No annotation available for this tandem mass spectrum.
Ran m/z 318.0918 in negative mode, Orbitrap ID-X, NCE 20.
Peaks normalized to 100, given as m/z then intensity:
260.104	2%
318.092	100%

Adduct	[M-H]-
Formula	C15H17N3O3S
Smiles	O=C(NCC1COCCO1)c1cccc(Nc2nccs2)c1
